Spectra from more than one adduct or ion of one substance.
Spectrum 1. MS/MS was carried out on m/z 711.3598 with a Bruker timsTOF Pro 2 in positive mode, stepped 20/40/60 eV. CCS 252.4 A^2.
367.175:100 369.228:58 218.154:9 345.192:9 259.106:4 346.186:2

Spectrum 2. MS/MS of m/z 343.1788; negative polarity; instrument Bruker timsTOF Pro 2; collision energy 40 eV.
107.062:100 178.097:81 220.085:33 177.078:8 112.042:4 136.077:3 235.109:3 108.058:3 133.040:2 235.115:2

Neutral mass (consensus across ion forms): 344.1853 from 711.3598 as [2M+Na]+; 344.1861 from 343.1788 as [M-H]-
1. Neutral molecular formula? C18H24N4O3
2. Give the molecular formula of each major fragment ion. from the [M-H]- precursor, 220.085 C11H12N2O3-, 178.097 C9H12N3O-, 112.042 C5H6NO2-, 107.062 C6H7N2-
3. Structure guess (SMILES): Cc1ccnc(NC(=O)CN(C)C(=O)C2CC(=O)N(CC3CC3)C2)c1
